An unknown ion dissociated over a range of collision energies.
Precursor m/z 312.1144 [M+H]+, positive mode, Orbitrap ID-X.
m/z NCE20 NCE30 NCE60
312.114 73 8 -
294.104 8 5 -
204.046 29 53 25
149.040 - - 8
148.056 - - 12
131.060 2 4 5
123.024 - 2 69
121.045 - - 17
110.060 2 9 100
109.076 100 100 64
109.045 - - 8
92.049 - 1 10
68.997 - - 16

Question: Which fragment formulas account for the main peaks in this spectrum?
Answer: 204.046 C11H7FNO2+; 148.056 C9H7FN+; 109.076 C6H9N2+; 92.049 C6H6N+
Question: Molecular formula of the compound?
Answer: C17H14FN3O2
Question: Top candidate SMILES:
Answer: c1ccc(CNC(=O)Cc2cc(-c3ccccc3F)on2)nc1
